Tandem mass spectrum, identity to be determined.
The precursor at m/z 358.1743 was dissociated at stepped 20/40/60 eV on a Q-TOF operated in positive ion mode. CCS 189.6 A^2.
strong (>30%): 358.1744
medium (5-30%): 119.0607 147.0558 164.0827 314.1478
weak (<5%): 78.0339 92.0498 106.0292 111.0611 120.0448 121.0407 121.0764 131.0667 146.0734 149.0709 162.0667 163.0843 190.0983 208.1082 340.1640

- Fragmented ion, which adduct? [M+H]+
- Elemental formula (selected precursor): C17H23F3N3O2+
- Annotated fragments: 314.1478 C15H19F3N3O+; 149.0709 C8H9N2O+; 147.0558 C8H7N2O+; 121.0764 C7H9N2+; 119.0607 C7H7N2+; 78.0339 C5H4N+
- Best-fit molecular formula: C17H22F3N3O2
- What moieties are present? amide; aniline nitrogen; pyridine; morpholine; trifluoromethyl
- Enter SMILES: O=C(NC1CCCCC1C(F)(F)F)c1ccc(N2CCOCC2)nc1
